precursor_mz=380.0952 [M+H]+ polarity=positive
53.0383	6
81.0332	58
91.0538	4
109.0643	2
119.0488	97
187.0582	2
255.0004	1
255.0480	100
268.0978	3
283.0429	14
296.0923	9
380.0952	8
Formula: C21H17NO4S
Precursor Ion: C21H18NO4S+
Smiles: Cc1ccc(C(O)=C2C(=O)C(=O)N(Cc3ccco3)C2c2cccs2)cc1
Instrument: Orbitrap ID-X
Collision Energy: NCE 15/20/60 merged
